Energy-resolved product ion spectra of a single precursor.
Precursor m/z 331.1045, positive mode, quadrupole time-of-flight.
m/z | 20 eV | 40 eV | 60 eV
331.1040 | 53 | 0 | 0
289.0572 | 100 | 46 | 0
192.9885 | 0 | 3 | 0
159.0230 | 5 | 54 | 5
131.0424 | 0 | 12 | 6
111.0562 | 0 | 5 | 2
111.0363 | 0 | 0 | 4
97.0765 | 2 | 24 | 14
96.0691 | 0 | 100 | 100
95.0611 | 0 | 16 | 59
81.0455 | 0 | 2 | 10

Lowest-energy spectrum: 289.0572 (C10H11F2N4O2S+) on top. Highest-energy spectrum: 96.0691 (C5H8N2+) on top.
Adduct	[M+H]+
Fragments	289.0572 C10H11F2N4O2S+, 131.0424 C5H5F2N2+, 97.0765 C5H9N2+, 96.0691 C5H8N2+
Formula	C13H16F2N4O2S
Smiles	n1c(F)cc(NS(=O)(=O)c2c(C)nn(C(C)C)c2C)cc1F
